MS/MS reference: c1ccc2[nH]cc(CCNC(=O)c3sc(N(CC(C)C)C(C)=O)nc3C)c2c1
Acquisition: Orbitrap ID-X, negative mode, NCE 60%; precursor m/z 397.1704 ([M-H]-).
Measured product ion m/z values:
70.9953:999 41.9979:611 112.0092:480 169.0792:191 159.0915:167 158.0599:87 69.9875:24 171.0553:22
